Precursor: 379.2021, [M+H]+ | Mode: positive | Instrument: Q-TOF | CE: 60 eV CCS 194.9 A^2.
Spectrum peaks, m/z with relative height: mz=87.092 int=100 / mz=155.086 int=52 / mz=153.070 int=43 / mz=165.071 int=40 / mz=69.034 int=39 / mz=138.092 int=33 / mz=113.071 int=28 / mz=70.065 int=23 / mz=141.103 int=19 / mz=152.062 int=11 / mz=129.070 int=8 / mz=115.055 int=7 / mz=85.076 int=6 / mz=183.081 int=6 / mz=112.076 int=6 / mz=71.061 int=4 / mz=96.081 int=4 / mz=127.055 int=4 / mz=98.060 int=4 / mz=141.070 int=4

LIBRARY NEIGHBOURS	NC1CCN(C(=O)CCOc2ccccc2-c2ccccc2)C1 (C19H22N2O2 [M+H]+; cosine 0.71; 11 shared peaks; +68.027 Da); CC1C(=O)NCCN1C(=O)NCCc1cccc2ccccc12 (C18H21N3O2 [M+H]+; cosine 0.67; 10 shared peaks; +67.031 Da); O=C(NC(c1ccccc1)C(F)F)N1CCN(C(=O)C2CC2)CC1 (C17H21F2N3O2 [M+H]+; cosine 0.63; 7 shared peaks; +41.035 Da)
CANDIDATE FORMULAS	C23H26N2O3 (+1.3 ppm), C13H27FN8O2S (-3.6 ppm), C16H23FN8O2 (+5.3 ppm), C19H30N4S2 (+9.6 ppm); 62 CHNOPSFCl formulas within 10 ppm
FORMULA	C23H26N2O3
SMILES	O=C(CCOc1ccccc1-c1ccccc1)N1CCN(C(=O)C2CC2)CC1
